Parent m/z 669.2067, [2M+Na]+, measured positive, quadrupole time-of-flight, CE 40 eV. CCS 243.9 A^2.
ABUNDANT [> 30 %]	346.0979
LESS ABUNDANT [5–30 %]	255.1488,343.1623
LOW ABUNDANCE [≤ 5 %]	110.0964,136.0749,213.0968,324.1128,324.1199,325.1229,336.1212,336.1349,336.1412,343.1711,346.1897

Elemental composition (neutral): C15H15F2N3O3. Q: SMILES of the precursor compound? C1CCC(C(=O)Nc2ccc3oc(C(N)=O)nc3c2)(C(F)F)C1.
